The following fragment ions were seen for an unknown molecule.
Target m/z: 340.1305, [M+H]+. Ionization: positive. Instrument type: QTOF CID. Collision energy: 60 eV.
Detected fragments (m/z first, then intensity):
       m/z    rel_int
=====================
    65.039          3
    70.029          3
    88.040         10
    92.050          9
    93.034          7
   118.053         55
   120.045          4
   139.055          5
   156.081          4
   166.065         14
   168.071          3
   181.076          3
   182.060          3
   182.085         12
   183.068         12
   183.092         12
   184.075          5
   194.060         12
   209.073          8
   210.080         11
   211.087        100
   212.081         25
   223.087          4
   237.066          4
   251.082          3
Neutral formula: C18H17N3O4. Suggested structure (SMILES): COC(=O)NCCC(=O)Nc1ccc(-c2nc3ccccc3o2)cc1.
